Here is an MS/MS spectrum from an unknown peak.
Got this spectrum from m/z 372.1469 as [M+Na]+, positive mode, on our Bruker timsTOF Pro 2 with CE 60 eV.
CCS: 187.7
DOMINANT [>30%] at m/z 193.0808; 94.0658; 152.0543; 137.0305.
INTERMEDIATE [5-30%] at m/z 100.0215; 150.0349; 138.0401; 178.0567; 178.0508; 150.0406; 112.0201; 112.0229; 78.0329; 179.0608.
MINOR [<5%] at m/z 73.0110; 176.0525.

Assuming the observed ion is [M+Na]+, M is 372.1469 - 22.9892 = 349.1577 Da.
Of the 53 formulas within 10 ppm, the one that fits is C16H23N5O2S (+1.2 ppm, RDBE 8).
Taking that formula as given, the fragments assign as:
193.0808 C10H13N2S+, loss of C6H10N3NaO2
176.0525 C10H10NS+, loss of C6H13N4NaO2
150.0349 C6H9NNaS+, loss of C10H14N4O2
100.0215 C4H6NS+, loss of C12H17N4NaO2
94.0658 C6H8N+, loss of C10H15N4NaO2S
78.0329 C5H4N+, loss of C11H19N4NaO2S
The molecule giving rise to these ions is CCc1noc(C(C)N2CCC(NC(C)=O)(c3nc(C)cs3)C2)n1 (C16H23N5O2S).
